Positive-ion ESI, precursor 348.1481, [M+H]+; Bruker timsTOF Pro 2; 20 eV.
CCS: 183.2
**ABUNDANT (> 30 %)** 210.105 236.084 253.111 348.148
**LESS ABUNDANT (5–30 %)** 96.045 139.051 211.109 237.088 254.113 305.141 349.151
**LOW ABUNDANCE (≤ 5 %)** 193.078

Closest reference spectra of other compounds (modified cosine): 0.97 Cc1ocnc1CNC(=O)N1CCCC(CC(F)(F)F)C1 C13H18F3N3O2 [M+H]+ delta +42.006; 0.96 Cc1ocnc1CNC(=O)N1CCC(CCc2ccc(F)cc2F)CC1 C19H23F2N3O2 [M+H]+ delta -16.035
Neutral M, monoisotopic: 347.1401
Which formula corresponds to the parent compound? C18H22ClN3O2
Which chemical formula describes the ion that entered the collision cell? C18H23ClN3O2+
Fragmentation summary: 253.111 C13H18ClN2O+, 236.084 C13H15ClNO+, 210.105 C12H17ClN+, 139.051 C6H7N2O2+, 96.045 C5H6NO+
SMILES: Cc1ocnc1CNC(=O)N1CCC(C)(c2ccc(Cl)cc2)CC1
